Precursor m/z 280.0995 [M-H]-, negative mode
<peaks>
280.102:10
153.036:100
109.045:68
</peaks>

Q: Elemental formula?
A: C14H16FNO4
Q: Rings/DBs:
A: 7
Q: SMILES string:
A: Cc1ccc(F)cc1C(=O)N1CCOC(CC(=O)O)C1
Q: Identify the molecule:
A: 2-[4-(5-fluoro-2-methylbenzoyl)morpholin-2-yl]acetic acid
Q: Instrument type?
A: Bruker timsTOF Pro 2
Q: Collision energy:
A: 20/40/60 eV combined
Q: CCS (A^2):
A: 172.6
